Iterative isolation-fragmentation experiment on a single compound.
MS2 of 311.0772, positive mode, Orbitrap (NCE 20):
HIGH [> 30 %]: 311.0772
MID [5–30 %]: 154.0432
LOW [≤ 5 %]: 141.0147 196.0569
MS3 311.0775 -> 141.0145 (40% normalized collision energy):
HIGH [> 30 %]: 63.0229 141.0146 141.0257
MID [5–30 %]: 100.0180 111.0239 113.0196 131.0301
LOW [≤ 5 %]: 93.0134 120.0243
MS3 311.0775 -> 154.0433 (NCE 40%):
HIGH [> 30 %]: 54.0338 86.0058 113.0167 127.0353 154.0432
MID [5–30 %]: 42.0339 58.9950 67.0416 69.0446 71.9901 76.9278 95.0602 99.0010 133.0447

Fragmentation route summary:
C13H13F2N4OS+ -(C6H10N4S)-> C7H3F2O+
C13H13F2N4OS+ -(C7H5F2NO)-> C6H8N3S+
Ionized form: [M+H]+. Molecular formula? C13H12F2N4OS. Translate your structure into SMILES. Cc1nnc(N2CC(NC(=O)c3c(F)cccc3F)C2)s1. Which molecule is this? 2,6-Difluoro-N-[1-(5-methyl-1,3,4-thiadiazol-2-yl)azetidin-3-yl]benzamide.
